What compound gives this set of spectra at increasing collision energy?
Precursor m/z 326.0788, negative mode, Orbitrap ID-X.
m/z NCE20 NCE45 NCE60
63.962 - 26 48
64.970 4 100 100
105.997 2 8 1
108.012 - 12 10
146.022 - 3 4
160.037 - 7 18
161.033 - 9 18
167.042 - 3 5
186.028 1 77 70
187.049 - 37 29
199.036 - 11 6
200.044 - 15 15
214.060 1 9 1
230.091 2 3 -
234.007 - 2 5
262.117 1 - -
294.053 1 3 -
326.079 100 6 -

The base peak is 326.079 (C11H15F3N3O3S-) when the collision energy is low and 64.970 (HO2S-) when it is high.
{"adduct": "[M-H]-", "fragments": "187.049 C8H6F3N2-; 161.033 C6H4F3N2-; 160.037 C7H5F3N-; 108.012 C2H6NO2S-; 64.970 HO2S-; 63.962 O2S-", "formula": "C11H16F3N3O3S", "smiles": "CCNS(=O)(=O)c1ccc(C(F)(F)F)nc1NCCOC"}
